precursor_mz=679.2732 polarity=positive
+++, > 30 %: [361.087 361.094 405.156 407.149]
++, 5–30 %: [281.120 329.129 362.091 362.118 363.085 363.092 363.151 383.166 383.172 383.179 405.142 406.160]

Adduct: [2M+H]+
Formula: C17H17N5O3
Precursor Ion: C34H35N10O6+
Instrument: Bruker timsTOF Pro 2
Collision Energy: stepped 20/40/60 eV
Ccs: 260.4
